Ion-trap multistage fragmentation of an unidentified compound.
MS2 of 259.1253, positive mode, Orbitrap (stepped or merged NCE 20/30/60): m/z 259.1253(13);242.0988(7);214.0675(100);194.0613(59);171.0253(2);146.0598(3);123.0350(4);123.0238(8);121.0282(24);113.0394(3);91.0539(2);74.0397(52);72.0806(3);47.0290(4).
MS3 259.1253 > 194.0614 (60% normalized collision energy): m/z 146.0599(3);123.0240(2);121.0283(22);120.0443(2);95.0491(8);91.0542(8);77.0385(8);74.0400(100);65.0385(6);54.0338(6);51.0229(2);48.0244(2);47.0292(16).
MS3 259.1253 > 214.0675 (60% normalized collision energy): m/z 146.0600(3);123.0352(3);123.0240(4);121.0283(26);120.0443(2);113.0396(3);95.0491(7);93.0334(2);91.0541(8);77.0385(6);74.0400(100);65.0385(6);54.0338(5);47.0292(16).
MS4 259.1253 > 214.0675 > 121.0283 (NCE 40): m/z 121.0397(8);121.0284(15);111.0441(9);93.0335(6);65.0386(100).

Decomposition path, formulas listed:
C12H17F2N2O2+ -(C2H8FN)-> C10H9FNO2+
C12H17F2N2O2+ -(C2H7N)-> C10H10F2NO2+ -(C3H5F2N)-> C7H5O2+
Adduct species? [M+H]+
From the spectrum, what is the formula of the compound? C12H16F2N2O2
Output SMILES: CCNCCNC(=O)c1ccccc1OC(F)F
